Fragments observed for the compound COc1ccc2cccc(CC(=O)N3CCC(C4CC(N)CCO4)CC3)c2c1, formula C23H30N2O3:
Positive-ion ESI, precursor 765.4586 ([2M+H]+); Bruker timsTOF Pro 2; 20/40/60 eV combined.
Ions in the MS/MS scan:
Strong (>30%): 383.2333 | Medium (5-30%): 185.1652,366.2058 | Weak (<5%): 168.1386,171.0810
